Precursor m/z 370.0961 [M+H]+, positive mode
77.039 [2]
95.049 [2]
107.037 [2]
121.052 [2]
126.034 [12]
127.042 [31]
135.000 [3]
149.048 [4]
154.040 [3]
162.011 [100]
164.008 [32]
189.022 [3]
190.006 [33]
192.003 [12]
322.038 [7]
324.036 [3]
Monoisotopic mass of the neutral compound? 369.0880. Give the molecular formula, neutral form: C19H16ClN3O3. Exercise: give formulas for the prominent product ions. 190.006 C10H5ClNO+, 162.011 C9H5ClN+, 127.042 C9H5N+. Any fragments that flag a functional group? 77.039 = phenyl. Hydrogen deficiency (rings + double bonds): 13. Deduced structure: O=C(C)Nc1cc(NC(=O)c2cc(Cl)cc3cccnc23)ccc1OC. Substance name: 6-chloro-N-(3-acetamido-4-methoxyphenyl)quinoline-8-carboxamide. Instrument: Bruker timsTOF Pro 2. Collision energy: 60 eV. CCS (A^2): 187.1.
